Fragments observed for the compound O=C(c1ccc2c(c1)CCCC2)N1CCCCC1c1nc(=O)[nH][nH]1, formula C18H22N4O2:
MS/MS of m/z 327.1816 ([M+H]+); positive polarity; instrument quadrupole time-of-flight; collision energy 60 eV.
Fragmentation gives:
S [above 30% of base peak]: 91.055 116.063 131.086 159.081
M [5-30%]: 115.055 129.071
W [below 5%]: 128.062
Collision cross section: 181.5
